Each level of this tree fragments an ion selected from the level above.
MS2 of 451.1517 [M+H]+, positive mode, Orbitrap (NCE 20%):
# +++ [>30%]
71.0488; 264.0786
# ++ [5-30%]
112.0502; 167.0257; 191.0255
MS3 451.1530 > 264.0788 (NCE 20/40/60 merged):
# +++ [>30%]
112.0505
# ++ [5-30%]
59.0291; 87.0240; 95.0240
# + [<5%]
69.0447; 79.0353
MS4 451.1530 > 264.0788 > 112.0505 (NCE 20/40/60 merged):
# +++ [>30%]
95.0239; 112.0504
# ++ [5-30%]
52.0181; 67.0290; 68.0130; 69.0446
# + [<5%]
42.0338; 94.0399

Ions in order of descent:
C23H28ClO7+ -(C6H16ClO4)-> C17H12O3+
Question: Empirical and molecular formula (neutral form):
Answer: C23H27ClO7
Question: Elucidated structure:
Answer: OCC1OC(c2ccc(Cl)c(Cc3ccc(OC4CCOC4)cc3)c2)C(O)C(O)C1O
Question: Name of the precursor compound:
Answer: Empagliflozin
